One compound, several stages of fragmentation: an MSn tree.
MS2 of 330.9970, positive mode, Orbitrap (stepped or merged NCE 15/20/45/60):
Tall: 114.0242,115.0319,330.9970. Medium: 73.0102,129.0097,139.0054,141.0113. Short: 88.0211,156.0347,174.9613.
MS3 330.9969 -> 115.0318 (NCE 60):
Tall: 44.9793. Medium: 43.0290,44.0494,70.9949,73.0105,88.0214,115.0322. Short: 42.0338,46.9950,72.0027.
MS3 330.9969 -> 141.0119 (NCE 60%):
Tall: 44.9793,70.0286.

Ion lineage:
C12H12ClN2O3S2+ -(C8H5ClO3S)-> C4H7N2S+
C12H12ClN2O3S2+ -(C7H7ClO2S)-> C5H5N2OS+
Ionized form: [M+H]+. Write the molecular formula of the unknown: C12H11ClN2O3S2. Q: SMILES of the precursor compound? Cc1csc(NC(=O)CS(=O)(=O)c2ccc(Cl)cc2)n1.
